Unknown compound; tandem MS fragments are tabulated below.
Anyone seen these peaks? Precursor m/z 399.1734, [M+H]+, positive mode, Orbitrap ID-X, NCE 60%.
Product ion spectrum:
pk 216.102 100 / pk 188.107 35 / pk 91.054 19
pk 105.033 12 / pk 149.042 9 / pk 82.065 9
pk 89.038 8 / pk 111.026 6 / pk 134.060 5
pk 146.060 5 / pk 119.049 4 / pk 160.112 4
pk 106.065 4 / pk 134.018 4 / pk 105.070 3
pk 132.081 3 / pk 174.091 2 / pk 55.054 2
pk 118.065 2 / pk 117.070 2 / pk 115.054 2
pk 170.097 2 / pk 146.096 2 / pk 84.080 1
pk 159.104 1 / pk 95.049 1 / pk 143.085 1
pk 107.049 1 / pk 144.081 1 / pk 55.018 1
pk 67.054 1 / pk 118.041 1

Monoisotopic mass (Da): 398.1664
Looking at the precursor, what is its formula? C22H27N2O3S+
Annotate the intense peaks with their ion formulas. 216.102 C13H14NO2+; 188.107 C12H14NO+; 149.042 C9H9S+; 111.026 C6H7S+; 105.033 C7H5O+; 91.054 C7H7+; 89.038 C7H5+; 82.065 C5H8N+
Identify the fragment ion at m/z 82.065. C5H8N+
What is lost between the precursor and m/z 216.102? C9H13NOS
Which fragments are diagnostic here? 105.033 = benzoyl; 91.054 = benzyl/tropylium
Predicted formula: C22H26N2O3S
Calculate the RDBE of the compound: 11
What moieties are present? amide, lactam, benzene ring, thiophene
SMILES: CC1(CNC(=O)c2ccc(CN3CCCCC3=O)cc2)OCCc2sccc21
Give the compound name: N-({4-methyl-4H,6H,7H-thieno[3,2-c]pyran-4-yl}methyl)-4-[(2-oxopiperidin-1-yl)methyl]benzamide
